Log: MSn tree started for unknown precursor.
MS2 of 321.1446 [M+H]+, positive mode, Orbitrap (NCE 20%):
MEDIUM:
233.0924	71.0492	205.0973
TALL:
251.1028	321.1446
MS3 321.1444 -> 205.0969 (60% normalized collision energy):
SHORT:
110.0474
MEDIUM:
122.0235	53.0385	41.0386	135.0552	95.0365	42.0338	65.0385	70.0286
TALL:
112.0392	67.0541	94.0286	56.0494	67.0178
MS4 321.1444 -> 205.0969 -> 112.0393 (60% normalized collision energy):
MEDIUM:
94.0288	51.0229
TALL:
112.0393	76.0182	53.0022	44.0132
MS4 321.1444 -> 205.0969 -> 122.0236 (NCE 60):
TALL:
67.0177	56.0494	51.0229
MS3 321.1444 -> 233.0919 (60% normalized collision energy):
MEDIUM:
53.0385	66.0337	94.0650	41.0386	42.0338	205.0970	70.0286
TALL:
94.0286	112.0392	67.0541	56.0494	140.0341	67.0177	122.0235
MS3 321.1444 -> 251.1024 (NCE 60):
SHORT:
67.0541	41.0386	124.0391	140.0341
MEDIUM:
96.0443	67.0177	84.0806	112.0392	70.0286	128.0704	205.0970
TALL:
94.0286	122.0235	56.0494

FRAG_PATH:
C16H21N2O5+ -(C5H8O3)-> C11H13N2O2+ -(C6H7N)-> C5H6NO2+
C16H21N2O5+ -(C5H8O3)-> C11H13N2O2+ -(C5H9N)-> C6H4NO2+
C16H21N2O5+ -(C4H8O2)-> C12H13N2O3+
C16H21N2O5+ -(C4H6O)-> C12H15N2O4+
1. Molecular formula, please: C16H20N2O5
2. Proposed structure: C1CC(Oc2cc(C(=O)N3CCCC(C(=O)O)C3)ccn2)CO1
